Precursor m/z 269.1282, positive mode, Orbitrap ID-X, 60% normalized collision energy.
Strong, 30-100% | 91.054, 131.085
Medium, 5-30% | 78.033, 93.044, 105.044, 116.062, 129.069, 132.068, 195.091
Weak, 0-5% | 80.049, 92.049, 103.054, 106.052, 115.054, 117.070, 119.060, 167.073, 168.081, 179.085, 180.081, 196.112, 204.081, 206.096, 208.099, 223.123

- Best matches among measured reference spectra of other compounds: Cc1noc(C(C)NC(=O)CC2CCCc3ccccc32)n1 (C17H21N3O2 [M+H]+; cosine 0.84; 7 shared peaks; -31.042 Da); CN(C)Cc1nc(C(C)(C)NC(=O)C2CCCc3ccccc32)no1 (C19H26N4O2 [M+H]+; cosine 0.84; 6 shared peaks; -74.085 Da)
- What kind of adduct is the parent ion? [M+H]+
- State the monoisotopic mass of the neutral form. 268.1212
- Formulas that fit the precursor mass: C16H16N2O2 (-0.9 ppm), C8H18ClFN6O (-2.0 ppm), C9H13FN8O (+4.8 ppm); 11 CHNOPSFCl formulas within 5 ppm
- Formula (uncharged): C16H16N2O2
- Formula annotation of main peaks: 195.091 C13H11N2+, 132.068 C8H8N2+, 131.085 C10H11+, 129.069 C10H9+, 116.062 C9H8+, 105.044 C6H5N2+, 93.044 C5H5N2+, 91.054 C7H7+
- Substructures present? carboxylic acid; benzene ring; pyridine; pyrrolidine
- Translate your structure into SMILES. O=C(O)c1cccc(N2CCC(c3ccccc3)C2)n1
